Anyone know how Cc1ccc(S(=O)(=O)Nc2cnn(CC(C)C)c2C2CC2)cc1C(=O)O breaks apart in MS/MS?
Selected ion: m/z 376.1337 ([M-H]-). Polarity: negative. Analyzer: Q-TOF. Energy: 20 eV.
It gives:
154.0091:4[C5H4N3OS-] 155.0174:24[C7H7O2S-] 242.0959:9[C10H16N3O2S-] 276.0804:2[C13H14N3O2S-] 332.1440:100[C17H22N3O2S-] 376.1336:84[C18H22N3O4S-]
Collision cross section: 193.0
